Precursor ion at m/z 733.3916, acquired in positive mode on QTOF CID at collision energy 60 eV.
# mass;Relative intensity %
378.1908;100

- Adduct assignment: [2M+Na]+
- Give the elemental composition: C19H25N5O2
- Note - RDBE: 10
